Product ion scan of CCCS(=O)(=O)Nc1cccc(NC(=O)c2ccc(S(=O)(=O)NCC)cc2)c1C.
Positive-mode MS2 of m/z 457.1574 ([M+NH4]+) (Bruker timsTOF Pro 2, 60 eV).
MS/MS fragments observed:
m (5 to 30%): [147.056 [C8H7N2O+],208.064,195.093 [C13H11N2+],211.086]
s (over 30%): [212.038 [C9H10NO3S+],148.077,121.077 [C7H9N2+],121.029]
